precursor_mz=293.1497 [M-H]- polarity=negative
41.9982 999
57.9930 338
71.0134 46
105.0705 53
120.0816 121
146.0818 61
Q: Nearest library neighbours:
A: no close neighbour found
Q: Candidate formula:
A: C15H22N2O4
Q: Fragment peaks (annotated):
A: 120.0816 C8H10N-; 57.9930 CNO2-; 41.9982 CNO-
Q: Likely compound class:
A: Benzenoids > Benzene and substituted derivatives > Benzoic acids and derivatives
Q: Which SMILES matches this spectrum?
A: Cc1cc(C)cc(C(=O)NOCCCCCC(=O)NO)c1
Q: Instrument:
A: Orbitrap ID-X
Q: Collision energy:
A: NCE 60%
